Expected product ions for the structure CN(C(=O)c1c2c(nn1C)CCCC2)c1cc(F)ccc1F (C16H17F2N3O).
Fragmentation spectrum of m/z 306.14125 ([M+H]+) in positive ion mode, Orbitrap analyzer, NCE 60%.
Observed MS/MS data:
m/z 170.04092 (17) [C8H6F2NO+] m/z 163.08628 (4) [C9H11N2O+] m/z 155.01736 (9) [C7H3F2NO+] m/z 142.04591 (100) [C7H6F2N+] m/z 129.01431 (5) m/z 123.03490 (6) m/z 122.03968 (4) [C7H5FN+] m/z 115.03506 (2) [C6H5F2+] m/z 114.02716 (3) [C6H4F2+] m/z 113.03935 (9) m/z 101.01935 (7)
